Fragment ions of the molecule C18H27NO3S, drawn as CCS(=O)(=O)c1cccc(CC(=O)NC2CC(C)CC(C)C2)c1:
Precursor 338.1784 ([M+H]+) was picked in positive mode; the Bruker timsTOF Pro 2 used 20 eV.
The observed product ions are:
strong (30-100%): 211.043 [C10H11O3S+], 228.069 [C10H14NO3S+], 338.179 [C18H28NO3S+] | medium (5-30%): 111.118 [C8H15+], 183.048 [C9H11O2S+] | weak (0-5%): 69.070 [C5H9+], 213.040, 230.067
CCS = 188.9
